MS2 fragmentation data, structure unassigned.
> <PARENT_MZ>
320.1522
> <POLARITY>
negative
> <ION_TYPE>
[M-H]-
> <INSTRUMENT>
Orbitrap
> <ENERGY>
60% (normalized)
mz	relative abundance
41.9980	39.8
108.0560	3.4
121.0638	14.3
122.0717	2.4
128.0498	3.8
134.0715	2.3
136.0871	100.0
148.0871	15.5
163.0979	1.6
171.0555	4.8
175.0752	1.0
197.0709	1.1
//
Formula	C18H19N5O
Smiles	Cc1nc(C2CCN(C(=O)c3ccc4ncccc4c3)CC2)n[nH]1
Name	6-[4-(5-METHYL-4H-1,2,4-TRIAZOL-3-YL)PIPERIDINE-1-CARBONYL]QUINOLINE
